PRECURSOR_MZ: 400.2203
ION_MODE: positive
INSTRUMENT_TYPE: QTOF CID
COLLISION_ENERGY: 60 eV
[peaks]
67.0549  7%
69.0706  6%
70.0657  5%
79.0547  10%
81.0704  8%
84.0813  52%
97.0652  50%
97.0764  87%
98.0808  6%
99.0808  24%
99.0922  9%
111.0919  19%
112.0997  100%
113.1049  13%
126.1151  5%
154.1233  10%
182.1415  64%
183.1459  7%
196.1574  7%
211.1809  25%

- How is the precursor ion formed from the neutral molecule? [M+H]+
- Provide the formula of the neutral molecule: C20H28F3N3O2
- Annotated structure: c1ccc(C(F)(F)F)c(NC(=O)C(C)N2CCN(CC3CCOCC3)CC2)c1
